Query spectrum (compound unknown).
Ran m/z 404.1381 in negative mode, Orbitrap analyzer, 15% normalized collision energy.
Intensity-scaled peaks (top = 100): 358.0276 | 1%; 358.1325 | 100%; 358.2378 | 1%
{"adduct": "[M+HCOO]-", "formula": "C19H22ClN3O2", "groups": "amide, benzene ring, aryl chloride", "smiles": "CC(=O)NC1CCC(NC(=O)c2cc(-c3ccc(Cl)cc3)c[nH]2)CC1"}
